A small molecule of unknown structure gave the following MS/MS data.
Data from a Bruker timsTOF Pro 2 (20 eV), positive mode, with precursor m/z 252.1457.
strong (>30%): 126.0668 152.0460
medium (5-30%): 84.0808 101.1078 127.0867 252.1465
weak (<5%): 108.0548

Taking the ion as [M+H]+, the neutral mass is 252.1457 - 1.0073 = 251.1384 Da.
Got 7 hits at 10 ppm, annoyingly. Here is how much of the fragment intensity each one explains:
C11H17N5O2 +0.8 ppm, 100%
C8H18FN5O3 -3.8 ppm, 34%
C6H18ClN9 +4.2 ppm, 79%
C9H22N3O3P -5.8 ppm, 34%
C10H22ClN3O2 -6.5 ppm, 22%
Final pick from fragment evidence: C11H17N5O2, at +0.8 ppm, RDBE 6.
Interpretation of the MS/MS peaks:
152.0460 C6H6N3O2+, loss of C5H12N2
127.0867 C6H11N2O+, loss of C5H7N3O
126.0668 C5H8N3O+, loss of C6H10N2O
101.1078 C5H13N2+, loss of C6H5N3O2
84.0808 C5H10N+, loss of C6H8N4O2; tetrahydropyridinium (piperidine type)
Identification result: 3-(2-methoxypyrimidin-4-yl)-1-[(3S)-piperidin-3-yl]urea (C11H17N5O2) with SMILES COc1nccc(NC(=O)NC2CCCNC2)n1.
